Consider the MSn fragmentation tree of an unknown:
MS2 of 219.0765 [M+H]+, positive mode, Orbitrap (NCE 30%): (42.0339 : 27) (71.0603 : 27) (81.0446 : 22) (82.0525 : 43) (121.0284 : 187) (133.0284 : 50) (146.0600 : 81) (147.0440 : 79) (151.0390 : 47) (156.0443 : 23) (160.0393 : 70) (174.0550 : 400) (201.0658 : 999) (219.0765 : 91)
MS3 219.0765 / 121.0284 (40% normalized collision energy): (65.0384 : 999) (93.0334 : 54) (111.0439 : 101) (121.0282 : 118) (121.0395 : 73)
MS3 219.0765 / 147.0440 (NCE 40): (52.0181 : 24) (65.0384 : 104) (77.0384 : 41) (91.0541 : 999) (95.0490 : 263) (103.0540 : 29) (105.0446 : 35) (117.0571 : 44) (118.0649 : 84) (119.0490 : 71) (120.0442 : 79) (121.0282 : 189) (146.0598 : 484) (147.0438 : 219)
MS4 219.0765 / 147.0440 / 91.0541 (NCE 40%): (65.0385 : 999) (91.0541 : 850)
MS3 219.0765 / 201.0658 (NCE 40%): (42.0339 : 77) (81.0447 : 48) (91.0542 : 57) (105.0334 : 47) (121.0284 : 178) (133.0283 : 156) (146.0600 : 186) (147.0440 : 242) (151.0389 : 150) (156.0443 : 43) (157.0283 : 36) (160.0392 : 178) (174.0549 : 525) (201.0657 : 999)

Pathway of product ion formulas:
C11H11N2O3+, minus C4H6N2O gives C7H5O2+
C11H11N2O3+, minus H2O gives C11H9N2O2+
Question: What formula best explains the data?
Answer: C11H10N2O3
Question: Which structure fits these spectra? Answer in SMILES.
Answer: Cn1cc(Oc2ccccc2C(=O)O)cn1
